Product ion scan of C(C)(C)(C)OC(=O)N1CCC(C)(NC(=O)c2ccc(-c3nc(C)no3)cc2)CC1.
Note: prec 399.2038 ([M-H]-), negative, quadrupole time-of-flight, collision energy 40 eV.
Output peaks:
peakList = {144.033: (38, "C8H4N2O-"), 159.057: (45, "C9H7N2O-"), 299.152: (100, "C16H19N4O2-"), 399.203: (10, "C21H27N4O4-")}
